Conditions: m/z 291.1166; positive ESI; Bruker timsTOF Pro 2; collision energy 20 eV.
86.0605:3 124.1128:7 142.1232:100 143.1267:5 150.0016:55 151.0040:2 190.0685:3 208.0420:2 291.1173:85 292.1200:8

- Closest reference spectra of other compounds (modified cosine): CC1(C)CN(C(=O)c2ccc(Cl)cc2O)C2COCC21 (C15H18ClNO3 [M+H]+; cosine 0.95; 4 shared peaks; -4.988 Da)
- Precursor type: [M+H]+
- Suggest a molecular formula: C15H18N2O2S
- Major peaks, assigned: 150.0016 C7H4NOS+; 142.1232 C8H16NO+; 124.1128 C8H14N+
- Structure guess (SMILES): CC1CN(C(=O)c2cc3sccc3[nH]2)CC2(CCC2)O1
